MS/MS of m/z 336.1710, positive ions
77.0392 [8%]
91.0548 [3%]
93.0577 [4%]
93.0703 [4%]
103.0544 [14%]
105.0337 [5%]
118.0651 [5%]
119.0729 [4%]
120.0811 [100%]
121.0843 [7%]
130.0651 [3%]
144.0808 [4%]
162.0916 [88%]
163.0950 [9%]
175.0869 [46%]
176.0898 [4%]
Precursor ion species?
[M+H]+
What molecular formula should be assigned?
C20H21N3O2
Which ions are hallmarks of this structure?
91.0548 = benzyl/tropylium, 77.0392 = phenyl
Resolved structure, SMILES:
CC(=O)Nc1cccc(C(C)NCc2cc(-c3ccccc3)on2)c1
Instrument:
Bruker timsTOF Pro 2
Which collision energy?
20/40/60 eV combined
Collision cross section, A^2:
188.9
